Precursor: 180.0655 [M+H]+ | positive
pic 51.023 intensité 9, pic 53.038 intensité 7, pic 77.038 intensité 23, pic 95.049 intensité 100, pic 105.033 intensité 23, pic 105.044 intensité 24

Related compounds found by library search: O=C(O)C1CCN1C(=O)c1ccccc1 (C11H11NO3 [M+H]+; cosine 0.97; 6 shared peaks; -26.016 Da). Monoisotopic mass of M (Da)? 179.0582. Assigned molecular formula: C9H9NO3. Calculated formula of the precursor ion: C9H10NO3+. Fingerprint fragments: 105.033 = benzoyl; 77.038 = phenyl. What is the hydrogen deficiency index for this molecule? 6. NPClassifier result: Amino acids and Peptides / Small peptides / Aminoacids. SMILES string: O=C(O)CNC(=O)c1ccccc1. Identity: Hippuric acid. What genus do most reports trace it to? Homo. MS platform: Orbitrap ID-X. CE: 60% (normalized).
